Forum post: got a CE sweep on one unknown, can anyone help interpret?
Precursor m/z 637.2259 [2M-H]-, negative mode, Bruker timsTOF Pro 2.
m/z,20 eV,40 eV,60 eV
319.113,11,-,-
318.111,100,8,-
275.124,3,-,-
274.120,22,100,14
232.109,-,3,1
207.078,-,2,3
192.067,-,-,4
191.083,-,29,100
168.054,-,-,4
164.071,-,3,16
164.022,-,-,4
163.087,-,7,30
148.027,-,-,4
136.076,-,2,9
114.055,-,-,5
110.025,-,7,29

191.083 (C10H11N2O2-) becomes the base peak at high energy, while 318.111 (C15H16N3O5-) holds that role at low energy.
Q: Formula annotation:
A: C15H17N3O5
Q: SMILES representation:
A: CC(C)C(NC(=O)c1ccc(C(=O)O)o1)c1nc(C2CC2)no1
